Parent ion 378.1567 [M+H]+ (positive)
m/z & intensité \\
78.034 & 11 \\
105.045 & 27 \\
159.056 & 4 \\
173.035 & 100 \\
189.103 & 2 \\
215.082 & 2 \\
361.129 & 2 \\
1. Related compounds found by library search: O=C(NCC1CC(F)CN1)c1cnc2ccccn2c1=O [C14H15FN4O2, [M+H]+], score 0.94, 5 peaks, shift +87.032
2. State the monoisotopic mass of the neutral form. 377.1488
3. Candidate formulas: C11H21FN9O3P (+1.4 ppm), C20H19N5O3 (+1.7 ppm), C9H22ClF2N9O3 (-2.1 ppm), C14H20N9O2P (+4.4 ppm), C11H22F3N5O6 (-7.4 ppm); 93 CHNOPSFCl formulas within 10 ppm
4. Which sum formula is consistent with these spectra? C20H19N5O3
5. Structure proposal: NC(=O)c1ccc(N2CCCC2)c(NC(=O)c2cnc3ccccn3c2=O)c1
6. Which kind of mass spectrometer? Bruker timsTOF Pro 2
7. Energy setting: 40 eV
8. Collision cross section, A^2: 191.4
